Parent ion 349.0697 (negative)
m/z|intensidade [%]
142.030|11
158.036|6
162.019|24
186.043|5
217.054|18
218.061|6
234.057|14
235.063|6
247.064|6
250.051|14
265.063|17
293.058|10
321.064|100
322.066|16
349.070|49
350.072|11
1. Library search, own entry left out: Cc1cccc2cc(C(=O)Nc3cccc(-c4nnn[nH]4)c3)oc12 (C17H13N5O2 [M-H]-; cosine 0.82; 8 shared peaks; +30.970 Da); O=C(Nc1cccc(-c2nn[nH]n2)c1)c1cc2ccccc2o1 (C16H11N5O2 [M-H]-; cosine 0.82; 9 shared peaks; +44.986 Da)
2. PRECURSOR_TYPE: [M-H]-
3. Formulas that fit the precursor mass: C16H10N6O4 (+1.8 ppm), C19H9F3N4 (-2.7 ppm), C18H17Cl2FN2 (+4.8 ppm), C9H12F6N6S (+6.1 ppm), C21H18OS2 (-8.4 ppm); 125 CHNOPSFCl formulas within 10 ppm
4. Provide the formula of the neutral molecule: C16H10N6O4
5. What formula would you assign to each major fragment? 265.063 C15H9N2O3-; 250.051 C15H8NO3-; 234.057 C15H8NO2-; 186.043 C8H4N5O-; 162.019 C8H4NO3-; 142.030 C9H4NO-
6. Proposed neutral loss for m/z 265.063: CN4O
7. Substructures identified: amide, nitro, benzene ring, furan
8. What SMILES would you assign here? O=C(Nc1cccc(-c2nnn[nH]2)c1)c1cc2cc([N+](=O)[O-])ccc2o1
9. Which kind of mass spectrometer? Bruker timsTOF Pro 2
10. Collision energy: stepped 20/40/60 eV
11. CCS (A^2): 190.2
